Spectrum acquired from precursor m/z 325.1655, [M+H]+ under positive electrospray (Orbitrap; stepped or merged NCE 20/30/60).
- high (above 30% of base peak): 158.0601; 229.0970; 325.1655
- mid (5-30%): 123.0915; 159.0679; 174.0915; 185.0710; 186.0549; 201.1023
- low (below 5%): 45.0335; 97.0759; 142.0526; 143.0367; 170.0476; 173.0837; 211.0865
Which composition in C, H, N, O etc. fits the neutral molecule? C18H20N4O2. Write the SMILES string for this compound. COc1ccc2nccc(C(=O)NCCn3nc(C)cc3C)c2c1.
